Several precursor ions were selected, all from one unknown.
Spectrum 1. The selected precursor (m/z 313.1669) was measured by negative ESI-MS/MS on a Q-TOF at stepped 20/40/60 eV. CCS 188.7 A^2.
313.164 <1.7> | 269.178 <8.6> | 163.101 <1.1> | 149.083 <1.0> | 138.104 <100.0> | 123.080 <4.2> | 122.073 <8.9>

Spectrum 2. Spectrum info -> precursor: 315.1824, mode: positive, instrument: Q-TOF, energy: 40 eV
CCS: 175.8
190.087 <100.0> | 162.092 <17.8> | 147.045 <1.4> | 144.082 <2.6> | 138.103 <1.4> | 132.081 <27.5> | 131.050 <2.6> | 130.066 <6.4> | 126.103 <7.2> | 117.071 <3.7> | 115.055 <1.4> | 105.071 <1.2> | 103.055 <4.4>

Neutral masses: 314.1742 from 313.1669 as [M-H]-, 314.1751 from 315.1824 as [M+H]+.
Formula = C17H22N4O2
Fragments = from the [M-H]- precursor, 269.178 C16H21N4-, 138.104 C7H12N3-, 123.080 C8H11O-, 122.073 C6H8N3-
Smiles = CC(C)c1nnc(CN2Cc3ccccc3C(C(=O)O)C2)n1C
